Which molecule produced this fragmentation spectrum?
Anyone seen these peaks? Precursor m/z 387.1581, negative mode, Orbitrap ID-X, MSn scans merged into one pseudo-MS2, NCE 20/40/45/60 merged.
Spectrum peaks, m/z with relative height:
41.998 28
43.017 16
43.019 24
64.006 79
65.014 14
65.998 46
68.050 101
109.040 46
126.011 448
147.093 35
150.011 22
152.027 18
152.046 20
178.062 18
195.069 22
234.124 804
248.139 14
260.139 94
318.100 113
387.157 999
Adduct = [M-H]-
Neutral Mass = 388.1666
Precursor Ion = C20H24ClN4O2-
Fragments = 318.100 C16H17ClN3O2-; 260.139 C14H18N3O2-; 234.124 C12H16N3O2-; 126.011 C6H5ClN-; 68.050 C4H6N-
Diagnostic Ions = 41.998 = cyanate
Formula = C20H25ClN4O2
Rdbe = 10
Class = Diazinanes / Piperazines
Groups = aniline nitrogen; benzene ring; piperazine; pyrimidine; aryl chloride
Smiles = O=c1cc(N2CCN(c3cccc(Cl)c3)CC2)[nH]c(=O)n1C1CCCCC1
